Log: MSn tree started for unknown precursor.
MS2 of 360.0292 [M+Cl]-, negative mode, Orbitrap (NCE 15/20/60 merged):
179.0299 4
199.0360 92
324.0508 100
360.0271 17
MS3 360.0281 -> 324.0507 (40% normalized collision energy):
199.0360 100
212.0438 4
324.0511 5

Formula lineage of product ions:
C15H11Cl2F3N3- -(ClH)-> C15H10ClF3N3-
- Formula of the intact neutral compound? C15H11ClF3N3
- Which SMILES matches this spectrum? Nc1nc2cc(C(F)(F)F)ccc2n1Cc1ccc(Cl)cc1
